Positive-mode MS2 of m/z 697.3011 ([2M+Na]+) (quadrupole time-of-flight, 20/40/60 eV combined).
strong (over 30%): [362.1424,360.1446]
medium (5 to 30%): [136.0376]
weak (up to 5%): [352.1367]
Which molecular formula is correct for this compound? C17H24ClN3O2
Canonical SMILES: CCNC(=O)CC(=O)N1CCCN(c2cccc(Cl)c2C)CC1
